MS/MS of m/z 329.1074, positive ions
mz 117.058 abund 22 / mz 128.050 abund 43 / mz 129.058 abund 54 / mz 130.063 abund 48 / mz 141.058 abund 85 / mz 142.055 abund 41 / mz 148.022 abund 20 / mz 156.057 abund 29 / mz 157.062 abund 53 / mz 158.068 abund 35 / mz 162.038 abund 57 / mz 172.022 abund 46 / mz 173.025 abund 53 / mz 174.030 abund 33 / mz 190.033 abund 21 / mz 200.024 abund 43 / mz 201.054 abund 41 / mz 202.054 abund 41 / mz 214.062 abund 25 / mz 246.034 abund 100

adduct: [M+H]+
candidate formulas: C16H16N4O2S (+2.2 ppm), C13H15ClF2N6 (-4.1 ppm), C10H18ClF5N2O2 (+7.4 ppm), C11H19F6O2P (-7.8 ppm), C12H20Cl2F2N4 (-9.7 ppm); 73 CHNOPSFCl formulas within 10 ppm
formula: C16H16N4O2S
rdbe: 11
name: 1-(butan-2-yl)-6-[2-(1,3-thiazol-5-yl)ethenyl]-1H-pyrazolo[3,4-b]pyridine-4-carboxylic acid
smiles: CCC(C)n1ncc2c(C(=O)O)cc(C=Cc3cncs3)nc21
instrument: Bruker timsTOF Pro 2
collision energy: 60 eV
ccs: 191.2
